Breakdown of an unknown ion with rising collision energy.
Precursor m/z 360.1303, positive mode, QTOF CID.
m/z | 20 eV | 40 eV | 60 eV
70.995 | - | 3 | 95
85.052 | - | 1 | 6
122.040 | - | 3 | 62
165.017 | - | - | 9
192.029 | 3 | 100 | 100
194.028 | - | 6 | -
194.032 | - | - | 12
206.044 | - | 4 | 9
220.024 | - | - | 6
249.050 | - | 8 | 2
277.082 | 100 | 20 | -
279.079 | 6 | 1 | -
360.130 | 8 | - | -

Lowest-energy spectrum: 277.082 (C14H14FN2OS+) on top. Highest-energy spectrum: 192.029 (C10H7FNS+) on top.
{"adduct": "[M+H]+", "fragments": "277.082 C14H14FN2OS+, 192.029 C10H7FNS+", "formula": "C17H18FN5OS", "smiles": "Cn1ncnc1C1COCCN1Cc1csc(-c2ccccc2F)n1"}
